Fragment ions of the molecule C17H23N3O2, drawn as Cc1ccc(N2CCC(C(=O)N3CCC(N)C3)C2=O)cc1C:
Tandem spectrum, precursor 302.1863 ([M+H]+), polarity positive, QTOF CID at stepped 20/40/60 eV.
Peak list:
302.1867 999
216.1028 439
87.0922 167
188.1080 156
256.1454 70
105.0707 70
146.0613 69
70.0661 48
